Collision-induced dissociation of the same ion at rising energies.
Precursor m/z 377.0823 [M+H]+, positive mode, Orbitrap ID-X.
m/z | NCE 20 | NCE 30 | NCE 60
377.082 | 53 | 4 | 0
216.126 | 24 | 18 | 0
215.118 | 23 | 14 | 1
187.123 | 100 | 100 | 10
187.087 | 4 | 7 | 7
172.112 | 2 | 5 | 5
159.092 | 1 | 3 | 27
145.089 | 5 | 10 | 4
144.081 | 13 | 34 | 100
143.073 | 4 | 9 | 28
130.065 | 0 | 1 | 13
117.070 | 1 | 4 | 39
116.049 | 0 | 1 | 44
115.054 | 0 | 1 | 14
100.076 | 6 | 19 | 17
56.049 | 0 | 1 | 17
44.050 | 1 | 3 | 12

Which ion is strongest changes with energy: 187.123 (C12H15N2+) at the low end, 144.081 (C10H10N+) at the high end.
- Peak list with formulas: 216.126 C13H16N2O+, 215.118 C13H15N2O+, 187.123 C12H15N2+, 159.092 C10H11N2+, 144.081 C10H10N+, 143.073 C10H9N+, 130.065 C9H8N+, 117.070 C9H9+
- Write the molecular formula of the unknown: C19H18Cl2N2O2
- Can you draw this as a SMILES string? CC(Oc1ccc(Cl)cc1Cl)C(=O)NN=C1CCCc2ccccc21
